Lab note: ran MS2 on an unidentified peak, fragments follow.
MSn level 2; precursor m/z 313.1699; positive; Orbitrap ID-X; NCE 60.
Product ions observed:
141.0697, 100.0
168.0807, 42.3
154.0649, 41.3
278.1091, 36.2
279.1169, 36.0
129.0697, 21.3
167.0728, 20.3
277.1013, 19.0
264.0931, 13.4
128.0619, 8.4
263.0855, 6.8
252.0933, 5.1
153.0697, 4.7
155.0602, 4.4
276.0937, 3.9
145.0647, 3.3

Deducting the [M+H]+ adduct from the precursor gives 313.1699 - 1.0073 = 312.1626 Da.
The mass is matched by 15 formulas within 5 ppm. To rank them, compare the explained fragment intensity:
C22H20N2 -0.1 ppm, 68%
C19H21FN2O -3.7 ppm, 67%
C9H19F3N8O -2.5 ppm, 63%
Formula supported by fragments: C22H20N2, -0.1 ppm, RDBE 14.
How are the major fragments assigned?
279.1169 C22H15+, loss of H6N2
278.1091 C22H14+, loss of H7N2
168.0807 C12H10N+, loss of C10H11N
167.0728 C12H9N+, loss of C10H12N
154.0649 C11H8N+, loss of C11H13N
141.0697 C11H9+, loss of C11H12N2
129.0697 C10H9+, loss of C12H12N2
Suggested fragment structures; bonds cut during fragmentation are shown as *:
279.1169 *C(c1ccc2ccccc2c1)C(*)c1ccc2ccccc2c1
278.1091 *C(c1ccc2ccccc2c1)C(*)c1ccc2ccccc2c1
Annotation: NC(c1ccc2ccccc2c1)C(N)c1ccc2ccccc2c1, C22H20N2
